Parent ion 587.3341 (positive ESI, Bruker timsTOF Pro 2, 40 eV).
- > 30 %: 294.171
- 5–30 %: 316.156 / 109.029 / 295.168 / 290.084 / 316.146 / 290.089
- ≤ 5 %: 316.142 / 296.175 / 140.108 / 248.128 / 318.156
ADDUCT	[2M+H]+
FORMULA	C16H23NO4
NAME	3-ethoxy-7-(2-methylfuran-3-carbonyl)-7-azaspiro[3.5]nonan-1-ol
SMILES	CCOC1CC(O)C12CCN(C(=O)c1ccoc1C)CC2
